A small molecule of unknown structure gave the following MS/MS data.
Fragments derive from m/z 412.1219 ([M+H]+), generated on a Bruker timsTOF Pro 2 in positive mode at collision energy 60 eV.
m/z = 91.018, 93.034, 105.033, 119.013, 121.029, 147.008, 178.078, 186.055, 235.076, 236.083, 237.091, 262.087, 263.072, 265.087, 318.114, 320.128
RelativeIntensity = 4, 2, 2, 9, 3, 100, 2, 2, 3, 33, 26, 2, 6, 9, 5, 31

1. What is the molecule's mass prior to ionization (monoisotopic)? 411.1140
2. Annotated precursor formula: C22H22NO5S+
3. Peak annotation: 320.128 C20H18NO3+; 265.087 C17H13O3+; 237.091 C16H13O2+; 236.083 C16H12O2+
4. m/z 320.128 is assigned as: C20H18NO3+
5. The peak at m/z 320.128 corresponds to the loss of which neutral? C2H4O2S
6. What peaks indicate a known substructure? 105.033 = benzoyl
7. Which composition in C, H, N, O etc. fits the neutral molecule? C22H21NO5S
8. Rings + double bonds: 13
9. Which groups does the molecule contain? amide, benzene ring
10. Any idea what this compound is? N-[(1,1-dioxo-1lambda6-thiolan-3-yl)methyl]-3-methyl-4-oxo-2-phenyl-4H-chromene-8-carboxamide
11. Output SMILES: Cc1c(-c2ccccc2)oc2c(C(=O)NCC3CCS(=O)(=O)C3)cccc2c1=O
